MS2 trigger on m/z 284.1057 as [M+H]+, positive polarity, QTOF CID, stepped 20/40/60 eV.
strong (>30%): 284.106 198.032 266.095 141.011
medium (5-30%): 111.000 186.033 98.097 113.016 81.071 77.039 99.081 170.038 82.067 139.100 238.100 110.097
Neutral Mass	283.0975
Precursor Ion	C14H19ClNO3+
Fragments	266.095 C14H17ClNO2+; 198.032 C9H9ClNO2+; 141.011 C7H6ClO+
Neutral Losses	H2O (water) to 266.095
Diagnostic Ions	77.039 = phenyl
Formula	C14H18ClNO3
Rdbe	6
Groups	amide; alcohol; benzene ring; pyrrolidine; aryl chloride
Smiles	CC1(CO)CCCN1C(=O)COc1ccccc1Cl
Name	2-(2-chlorophenoxy)-1-[2-(hydroxymethyl)-2-methylpyrrolidin-1-yl]ethan-1-one
